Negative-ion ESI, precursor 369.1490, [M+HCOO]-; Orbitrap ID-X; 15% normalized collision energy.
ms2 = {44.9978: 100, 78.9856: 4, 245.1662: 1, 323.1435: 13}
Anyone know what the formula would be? C16H24N2O3S. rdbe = 6. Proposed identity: N-cyclopentyl-2-[2,3-dimethyl(methylsulfonyl)anilino]acetamide. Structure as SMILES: O=S(C)(=O)N(CC(=O)NC1CCCC1)c1cccc(C)c1C.
